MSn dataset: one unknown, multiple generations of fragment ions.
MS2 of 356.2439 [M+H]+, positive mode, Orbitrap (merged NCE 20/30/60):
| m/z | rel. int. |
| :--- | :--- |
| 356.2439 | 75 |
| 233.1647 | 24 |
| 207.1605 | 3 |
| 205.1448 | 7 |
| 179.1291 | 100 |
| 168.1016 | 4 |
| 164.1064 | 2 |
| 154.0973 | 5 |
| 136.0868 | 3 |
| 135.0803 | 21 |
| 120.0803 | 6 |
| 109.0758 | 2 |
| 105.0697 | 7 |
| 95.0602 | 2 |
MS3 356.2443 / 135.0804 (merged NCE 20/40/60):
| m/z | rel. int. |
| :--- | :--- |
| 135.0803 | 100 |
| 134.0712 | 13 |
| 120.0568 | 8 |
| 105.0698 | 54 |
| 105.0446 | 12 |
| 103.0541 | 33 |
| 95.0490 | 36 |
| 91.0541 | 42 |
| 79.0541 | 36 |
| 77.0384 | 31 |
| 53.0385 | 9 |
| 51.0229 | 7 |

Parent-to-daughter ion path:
C20H30N5O+, minus C11H19N5 gives C9H11O+
Candidate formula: C20H29N5O. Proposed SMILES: COc1ccc(CCN2CCN(c3nc(C)cc(N(C)C)n3)CC2)cc1.
